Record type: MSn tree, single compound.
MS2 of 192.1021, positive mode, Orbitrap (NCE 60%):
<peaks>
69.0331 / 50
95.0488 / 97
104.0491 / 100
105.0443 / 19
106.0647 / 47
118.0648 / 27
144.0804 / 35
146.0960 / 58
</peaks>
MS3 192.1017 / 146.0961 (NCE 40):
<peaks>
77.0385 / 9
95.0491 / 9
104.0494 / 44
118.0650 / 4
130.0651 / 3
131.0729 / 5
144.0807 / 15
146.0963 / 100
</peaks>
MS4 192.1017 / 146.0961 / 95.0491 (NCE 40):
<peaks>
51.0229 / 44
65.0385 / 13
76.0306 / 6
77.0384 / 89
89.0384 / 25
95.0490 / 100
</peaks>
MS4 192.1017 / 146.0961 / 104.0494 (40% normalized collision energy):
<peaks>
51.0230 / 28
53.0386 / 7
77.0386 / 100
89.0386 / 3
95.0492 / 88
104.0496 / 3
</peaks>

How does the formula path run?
C11H14NO2+, minus CH2O2 gives C10H12N+, minus C3H6 gives C7H6N+
Adduct: [M+H]+
Formula: C11H13NO2
Smiles: O=C(O)C1CCN(c2ccccc2)C1
